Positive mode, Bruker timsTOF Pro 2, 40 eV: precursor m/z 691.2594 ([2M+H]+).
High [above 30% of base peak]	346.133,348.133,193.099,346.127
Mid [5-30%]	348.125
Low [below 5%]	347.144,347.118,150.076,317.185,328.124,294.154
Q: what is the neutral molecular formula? C18H20ClN3O2. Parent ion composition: C36H41Cl2N6O4+. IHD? 10. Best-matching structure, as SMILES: Cc1nc(C2CC2)oc1C(=O)N1CCNCC1c1cccc(Cl)c1. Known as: 2-(3-chlorophenyl)-1-(2-cyclopropyl-4-methyl-1,3-oxazole-5-carbonyl)piperazine.
